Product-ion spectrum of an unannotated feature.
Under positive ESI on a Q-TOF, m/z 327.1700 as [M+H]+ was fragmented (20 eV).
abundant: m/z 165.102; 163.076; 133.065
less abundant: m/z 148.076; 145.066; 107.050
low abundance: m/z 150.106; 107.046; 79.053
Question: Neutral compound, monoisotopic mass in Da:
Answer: 326.1630
Question: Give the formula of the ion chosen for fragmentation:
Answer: C19H23N2O3+
Question: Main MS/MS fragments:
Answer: 165.102 C9H13N2O+, 163.076 C10H11O2+, 148.076 C9H10NO+, 145.066 C10H9O+, 133.065 C9H9O+, 107.050 C7H7O+
Question: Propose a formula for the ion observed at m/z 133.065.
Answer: C9H9O+
Question: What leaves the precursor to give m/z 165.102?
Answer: C10H10O2
Question: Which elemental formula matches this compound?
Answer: C19H22N2O3
Question: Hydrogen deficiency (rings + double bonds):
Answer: 10
Question: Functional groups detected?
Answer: amide, alcohol, secondary amine, benzene ring
Question: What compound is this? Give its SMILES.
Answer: CNC(=O)c1cccc(CNC2c3ccccc3OCC2CO)c1
